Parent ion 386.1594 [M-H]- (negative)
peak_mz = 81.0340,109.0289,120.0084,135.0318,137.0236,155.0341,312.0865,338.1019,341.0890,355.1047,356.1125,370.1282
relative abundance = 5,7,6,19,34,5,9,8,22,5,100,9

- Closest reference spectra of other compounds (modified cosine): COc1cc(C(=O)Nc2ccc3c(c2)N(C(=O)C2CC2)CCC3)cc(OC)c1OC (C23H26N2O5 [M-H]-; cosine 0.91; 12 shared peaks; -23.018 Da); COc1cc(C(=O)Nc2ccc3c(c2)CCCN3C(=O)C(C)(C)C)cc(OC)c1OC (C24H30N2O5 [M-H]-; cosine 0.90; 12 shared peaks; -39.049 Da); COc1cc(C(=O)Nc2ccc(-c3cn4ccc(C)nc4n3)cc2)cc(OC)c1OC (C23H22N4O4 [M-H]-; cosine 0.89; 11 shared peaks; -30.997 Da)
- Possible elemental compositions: C20H20F3N5 (-1.0 ppm), C15H30ClNO8 (+1.8 ppm), C21H25NO6 (-3.9 ppm), C13H27ClFN5O5 (-4.6 ppm); 39 CHNOPSFCl formulas within 5 ppm
- Anyone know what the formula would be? C21H25NO6
- Groups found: ester, amide, methoxy, benzene ring
- Annotated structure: COc1cc(C(=O)Nc2ccc(C(=O)OCC(C)C)cc2)cc(OC)c1OC
- Instrument: Orbitrap ID-X
- Collision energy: 45% (normalized)
